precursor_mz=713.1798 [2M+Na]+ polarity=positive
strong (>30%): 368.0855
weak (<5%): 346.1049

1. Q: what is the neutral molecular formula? C17H16FN3O2S
2. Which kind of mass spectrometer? Bruker timsTOF Pro 2
3. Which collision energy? 20/40/60 eV combined
4. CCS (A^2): 236.7
